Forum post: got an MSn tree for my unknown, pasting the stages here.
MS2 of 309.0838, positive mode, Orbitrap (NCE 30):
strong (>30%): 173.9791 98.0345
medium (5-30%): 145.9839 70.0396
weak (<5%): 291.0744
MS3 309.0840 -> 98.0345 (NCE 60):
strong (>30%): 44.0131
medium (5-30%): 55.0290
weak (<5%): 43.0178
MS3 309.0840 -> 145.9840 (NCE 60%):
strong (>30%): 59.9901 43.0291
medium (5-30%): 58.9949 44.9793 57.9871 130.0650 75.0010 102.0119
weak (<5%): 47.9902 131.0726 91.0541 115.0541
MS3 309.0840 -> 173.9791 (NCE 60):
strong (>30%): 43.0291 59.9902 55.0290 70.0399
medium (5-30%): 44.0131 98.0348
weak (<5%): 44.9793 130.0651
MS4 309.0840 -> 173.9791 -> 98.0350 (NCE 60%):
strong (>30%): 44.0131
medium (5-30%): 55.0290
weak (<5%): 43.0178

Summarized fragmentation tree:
C13H17N4OS2+ -(C10H13NO)-> C3H4N3S2+
C13H17N4OS2+ -(C9H13N)-> C4H4N3OS2+
ADDUCT	[M+H]+
FORMULA	C13H16N4OS2
SMILES	CCc1cccc(C)c1NC(=O)CSc1nnc(N)s1
